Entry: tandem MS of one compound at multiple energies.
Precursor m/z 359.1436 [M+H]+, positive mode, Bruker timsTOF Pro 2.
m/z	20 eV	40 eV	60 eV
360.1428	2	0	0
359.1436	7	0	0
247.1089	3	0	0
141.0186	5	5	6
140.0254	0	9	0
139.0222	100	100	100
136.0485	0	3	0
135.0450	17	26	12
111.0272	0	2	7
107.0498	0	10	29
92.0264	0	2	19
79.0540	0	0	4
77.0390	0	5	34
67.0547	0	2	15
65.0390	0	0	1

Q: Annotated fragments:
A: 139.0222 C7H7OS+; 135.0450 C8H7O2+; 107.0498 C7H7O+; 92.0264 C6H4O+; 77.0390 C6H5+; 67.0547 C5H7+
Q: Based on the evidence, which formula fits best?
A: C19H22N2O3S
Q: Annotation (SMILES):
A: Cc1cc(C(=O)N2CCN(C(=O)c3cccc(OC)c3)CC2)sc1C
Q: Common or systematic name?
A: 1-(4,5-dimethylthiophene-2-carbonyl)-4-(3-methoxybenzoyl)piperazine
